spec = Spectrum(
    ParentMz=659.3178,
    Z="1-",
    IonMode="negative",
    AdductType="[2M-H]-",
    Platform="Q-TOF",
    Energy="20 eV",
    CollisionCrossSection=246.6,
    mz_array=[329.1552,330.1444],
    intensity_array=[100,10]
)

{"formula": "C15H26N2O4S", "precursor_ion": "C30H51N4O8S2-", "rdbe": "4"}
